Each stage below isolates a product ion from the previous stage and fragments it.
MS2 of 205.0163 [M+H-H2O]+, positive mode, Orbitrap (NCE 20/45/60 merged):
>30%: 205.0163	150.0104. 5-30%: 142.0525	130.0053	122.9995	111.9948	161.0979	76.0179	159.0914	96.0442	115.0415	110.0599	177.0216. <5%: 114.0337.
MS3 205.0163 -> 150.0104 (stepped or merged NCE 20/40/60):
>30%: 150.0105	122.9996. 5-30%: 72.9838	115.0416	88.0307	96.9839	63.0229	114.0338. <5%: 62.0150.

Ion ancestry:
C10H6ClN2O+ -(C2HNO)-> C8H5ClN+
1. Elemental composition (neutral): C10H7ClN2O2
2. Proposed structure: c1(-n2cccc2C(=O)O)ncccc1Cl
